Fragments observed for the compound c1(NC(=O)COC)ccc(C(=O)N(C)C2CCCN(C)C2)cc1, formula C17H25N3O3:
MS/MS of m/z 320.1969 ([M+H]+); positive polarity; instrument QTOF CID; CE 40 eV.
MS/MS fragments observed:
mz: 70.065 96.081 98.097 104.050 120.045 121.029 132.045 136.076 164.071 192.066
rel. int.: 0.143 0.049 0.962 0.045 0.274 0.248 0.863 0.033 0.048 1.000
